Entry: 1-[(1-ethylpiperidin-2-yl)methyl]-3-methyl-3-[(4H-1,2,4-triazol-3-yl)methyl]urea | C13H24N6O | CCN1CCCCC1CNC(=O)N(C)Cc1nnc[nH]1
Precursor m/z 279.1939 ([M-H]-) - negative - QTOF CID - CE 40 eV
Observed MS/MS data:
68.025 (6, C2H2N3-), 81.033 (17, C5H5O-), 111.068 (100, C4H7N4-)
CCS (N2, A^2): 170.5
